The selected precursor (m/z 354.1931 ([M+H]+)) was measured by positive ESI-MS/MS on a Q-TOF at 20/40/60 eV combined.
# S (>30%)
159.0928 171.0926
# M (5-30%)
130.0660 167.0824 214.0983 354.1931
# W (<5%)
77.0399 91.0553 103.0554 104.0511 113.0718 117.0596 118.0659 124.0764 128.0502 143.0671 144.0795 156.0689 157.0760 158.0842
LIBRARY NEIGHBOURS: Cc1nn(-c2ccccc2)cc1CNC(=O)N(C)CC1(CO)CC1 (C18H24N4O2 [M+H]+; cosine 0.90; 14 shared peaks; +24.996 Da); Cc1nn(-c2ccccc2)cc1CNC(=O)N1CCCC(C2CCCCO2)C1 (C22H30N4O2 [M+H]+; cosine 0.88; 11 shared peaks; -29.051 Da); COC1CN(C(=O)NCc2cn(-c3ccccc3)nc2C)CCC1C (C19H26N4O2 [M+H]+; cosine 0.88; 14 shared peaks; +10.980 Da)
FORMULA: C19H23N5O2
FRAGMENTS: 214.0983 C12H12N3O+; 171.0926 C11H11N2+; 159.0928 C10H11N2+
SMILES: Cc1nn(-c2ccccc2)cc1CNC(=O)N1CCC2(CNC(=O)C2)C1
